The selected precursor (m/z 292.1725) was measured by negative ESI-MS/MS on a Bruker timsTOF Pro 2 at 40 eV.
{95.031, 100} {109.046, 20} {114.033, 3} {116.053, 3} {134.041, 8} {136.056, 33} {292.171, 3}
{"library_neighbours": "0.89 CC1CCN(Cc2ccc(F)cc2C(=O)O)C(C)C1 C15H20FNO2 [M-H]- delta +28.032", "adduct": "[M-H]-", "formula": "C17H24FNO2", "fragments": "136.056 C8H7FN-, 134.041 C8H5FN-, 109.046 C7H6F-, 95.031 C6H4F-", "rdbe": "6", "smiles": "N1(Cc2ccc(F)cc2C(=O)O)CCC(C)(C(C)C)CC1"}
